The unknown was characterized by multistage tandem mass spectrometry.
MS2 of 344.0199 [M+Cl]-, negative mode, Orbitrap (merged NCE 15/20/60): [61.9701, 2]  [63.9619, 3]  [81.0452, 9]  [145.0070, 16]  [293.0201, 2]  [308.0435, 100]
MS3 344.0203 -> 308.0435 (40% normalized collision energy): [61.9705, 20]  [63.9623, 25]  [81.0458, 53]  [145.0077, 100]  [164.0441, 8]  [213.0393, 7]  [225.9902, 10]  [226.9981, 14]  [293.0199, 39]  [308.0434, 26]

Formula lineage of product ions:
C9H10ClF3N5O2S- -(ClH)-> C9H9F3N5O2S-
Molecular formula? C9H10F3N5O2S
Top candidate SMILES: Cn1cc(S(=O)(=O)Nc2cn(C)nc2C(F)(F)F)cn1
